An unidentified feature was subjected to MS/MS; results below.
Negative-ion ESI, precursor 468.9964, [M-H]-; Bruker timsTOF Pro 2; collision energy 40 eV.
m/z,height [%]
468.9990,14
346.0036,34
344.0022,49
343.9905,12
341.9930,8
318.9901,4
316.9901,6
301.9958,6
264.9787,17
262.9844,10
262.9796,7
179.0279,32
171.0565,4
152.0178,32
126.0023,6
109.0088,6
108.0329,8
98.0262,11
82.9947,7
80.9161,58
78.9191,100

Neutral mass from [M-H]-: 468.9964 + 1.0073 = 470.0037 Da.
Elemental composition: C20H15BrN4O3S, -2.4 ppm, RDBE 15.
Explained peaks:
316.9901 C14H10BrN2O2-, loss of C6H4N2OS
179.0279 C8H7N2OS-, loss of C12H7BrN2O2
108.0329 C5H4N2O-, loss of C15H10BrN2O2S
82.9947 C4H3S-, loss of C16H11BrN4O3
78.9191 Br-, loss of C20H14N4O3S; bromide
Which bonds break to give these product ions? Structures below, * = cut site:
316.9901 *CCC(=O)Nc1ccc(Oc2cccc(Br)c2)nc1
179.0279 *CCc1nnc(-c2ccsc2)o1
108.0329 *Nc1ccc(O*)nc1
82.9947 *c1ccsc1
Match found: C20H15BrN4O3S / c1sccc1-c1nnc(CCC(=O)Nc2ccc(Oc3cccc(Br)c3)nc2)o1
